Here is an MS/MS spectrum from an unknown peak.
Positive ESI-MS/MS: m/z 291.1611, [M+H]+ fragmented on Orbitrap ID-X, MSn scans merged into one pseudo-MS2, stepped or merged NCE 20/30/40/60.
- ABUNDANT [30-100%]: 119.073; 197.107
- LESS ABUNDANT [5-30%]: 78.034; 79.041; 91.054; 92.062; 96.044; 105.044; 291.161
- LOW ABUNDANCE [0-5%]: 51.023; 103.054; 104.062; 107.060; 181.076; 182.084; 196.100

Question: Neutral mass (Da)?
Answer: 290.1531
Question: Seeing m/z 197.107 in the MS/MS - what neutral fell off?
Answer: C5H6N2
Question: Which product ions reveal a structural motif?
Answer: 91.054 = benzyl/tropylium
Question: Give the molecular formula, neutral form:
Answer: C18H18N4
Question: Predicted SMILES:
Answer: c1ccc(NCc2ccc(CNc3ccccn3)cc2)nc1
